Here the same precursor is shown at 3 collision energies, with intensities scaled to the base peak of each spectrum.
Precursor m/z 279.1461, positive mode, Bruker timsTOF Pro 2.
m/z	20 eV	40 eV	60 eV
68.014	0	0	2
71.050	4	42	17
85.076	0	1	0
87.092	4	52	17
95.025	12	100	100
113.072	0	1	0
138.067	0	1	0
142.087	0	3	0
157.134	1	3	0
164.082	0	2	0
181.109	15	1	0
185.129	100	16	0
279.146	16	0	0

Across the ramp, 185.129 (C9H17N2O2+) is the base peak at the low end and 95.025 (C4H3N2O+) at the high end.
Q: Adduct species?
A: [M+H]+
Q: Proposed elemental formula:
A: C13H18N4O3
Q: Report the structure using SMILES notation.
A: C1CN(C(=O)c2cn[nH]c2)CCN1C(=O)C1CCCO1
